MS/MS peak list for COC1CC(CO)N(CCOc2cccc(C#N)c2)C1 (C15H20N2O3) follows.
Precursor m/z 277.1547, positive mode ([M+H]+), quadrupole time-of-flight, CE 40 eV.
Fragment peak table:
mz[227.1186]=35, mz[219.1140]=19, mz[201.1025]=21, mz[189.1044]=10, mz[146.0607]=51, mz[132.0444]=13, mz[128.0502]=13, mz[126.0922]=15, mz[118.0659]=38, mz[116.0505]=30, mz[108.0812]=100, mz[102.0341]=20, mz[100.0760]=92, mz[94.0661]=17, mz[91.0544]=26, mz[86.0597]=21, mz[82.0656]=15, mz[81.0576]=10, mz[80.0496]=17, mz[68.0498]=16.
